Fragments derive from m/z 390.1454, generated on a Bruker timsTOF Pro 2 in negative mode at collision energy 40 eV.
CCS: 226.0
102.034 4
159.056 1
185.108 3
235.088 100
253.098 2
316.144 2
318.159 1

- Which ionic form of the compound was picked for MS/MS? [M-H]-
- Formula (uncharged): C22H21N3O4
- Key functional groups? carboxylic acid, amide, benzene ring, piperidine
- Proposed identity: (2R)-1-{4-[5-(4-methylphenyl)-1,3,4-oxadiazol-2-yl]benzoyl}piperidine-2-carboxylic acid
- Deduced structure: Cc1ccc(-c2nnc(-c3ccc(C(=O)N4CCCCC4C(=O)O)cc3)o2)cc1
